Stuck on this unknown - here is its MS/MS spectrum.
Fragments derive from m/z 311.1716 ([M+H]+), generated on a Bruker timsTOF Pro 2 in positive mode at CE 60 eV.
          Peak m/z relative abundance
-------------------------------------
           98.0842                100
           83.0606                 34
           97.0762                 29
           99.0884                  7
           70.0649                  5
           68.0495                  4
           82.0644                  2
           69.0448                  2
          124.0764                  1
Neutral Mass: 310.1641
Precursor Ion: C14H23N4O4+
Fragments: 98.0842 C5H10N2+, 97.0762 C5H9N2+, 83.0606 C4H7N2+, 70.0649 C4H8N+, 68.0495 C4H6N+
Formula: C14H22N4O4
Rdbe: 6
Groups: carboxylic acid; tertiary amine; piperazine
Smiles: CCc1nc(CN2CCN(C3(C(=O)O)CCOC3)CC2)no1
Name: 3-{4-[(5-ethyl-1,2,4-oxadiazol-3-yl)methyl]piperazin-1-yl}oxolane-3-carboxylic acid
